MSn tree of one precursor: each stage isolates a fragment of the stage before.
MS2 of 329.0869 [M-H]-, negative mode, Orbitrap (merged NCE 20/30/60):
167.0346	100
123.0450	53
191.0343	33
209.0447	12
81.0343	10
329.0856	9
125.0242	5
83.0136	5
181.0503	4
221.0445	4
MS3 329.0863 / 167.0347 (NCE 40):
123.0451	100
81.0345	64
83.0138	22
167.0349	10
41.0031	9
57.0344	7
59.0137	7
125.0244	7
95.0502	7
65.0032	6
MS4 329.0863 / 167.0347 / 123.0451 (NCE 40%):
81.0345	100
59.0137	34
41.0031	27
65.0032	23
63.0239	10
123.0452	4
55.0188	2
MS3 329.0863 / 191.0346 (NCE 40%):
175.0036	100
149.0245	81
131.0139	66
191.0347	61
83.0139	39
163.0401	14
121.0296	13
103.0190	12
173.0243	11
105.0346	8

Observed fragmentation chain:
C14H17O9-, minus C6H10O5 gives C8H7O4-, minus CO2 gives C7H7O2-
C14H17O9-, minus C4H10O5 gives C10H7O4-
formula	C14H18O9
class	Organooxygen compounds / Carbohydrates and carbohydrate conjugates
np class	Polyketides; Phloroglucinols
smiles	CC(=O)c1c(O)cc(OC2OC(CO)C(O)C(O)C2O)cc1O
name	Phloracetophenone 4'-O-glucoside
reported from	Rhododendron ferrugineum, Bursera simaruba
